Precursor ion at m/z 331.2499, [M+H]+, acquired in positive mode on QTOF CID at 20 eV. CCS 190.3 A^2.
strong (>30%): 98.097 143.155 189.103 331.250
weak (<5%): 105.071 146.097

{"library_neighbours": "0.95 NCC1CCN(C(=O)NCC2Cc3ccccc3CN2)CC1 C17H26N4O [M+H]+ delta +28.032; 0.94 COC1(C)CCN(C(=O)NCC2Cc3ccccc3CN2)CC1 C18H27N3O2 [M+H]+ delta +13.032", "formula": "C19H30N4O", "rdbe": "7", "smiles": "CN(C)CC1CCN(C(=O)NCC2Cc3ccccc3CN2)CC1"}
